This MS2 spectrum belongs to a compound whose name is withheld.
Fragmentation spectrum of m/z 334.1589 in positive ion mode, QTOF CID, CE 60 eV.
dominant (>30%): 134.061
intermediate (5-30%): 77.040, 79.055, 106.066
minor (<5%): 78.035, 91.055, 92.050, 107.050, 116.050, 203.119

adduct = [M+H]+
formula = C17H23N3O2S
smiles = NC(=O)c1cccc(CN2CCCC2C(=O)N2CCSCC2)c1
